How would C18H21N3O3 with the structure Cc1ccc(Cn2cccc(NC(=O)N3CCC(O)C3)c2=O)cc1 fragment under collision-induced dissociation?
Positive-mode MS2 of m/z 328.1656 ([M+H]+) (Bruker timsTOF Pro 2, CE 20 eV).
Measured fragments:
88.076 533
105.070 747
241.098 999
328.166 37
CCS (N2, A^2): 183.9
